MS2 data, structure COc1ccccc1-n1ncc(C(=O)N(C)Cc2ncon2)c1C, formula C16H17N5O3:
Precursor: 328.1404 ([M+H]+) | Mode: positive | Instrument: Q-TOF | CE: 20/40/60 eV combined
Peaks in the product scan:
143.0611 5 C9H7N2+
148.0753 6
172.0639 18
183.0558 6 C11H7N2O+
189.1028 9 C11H13N2O+
200.0587 22
215.0822 100 C12H11N2O2+
328.1406 31 C16H18N5O3+
Ion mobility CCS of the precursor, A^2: 176.0
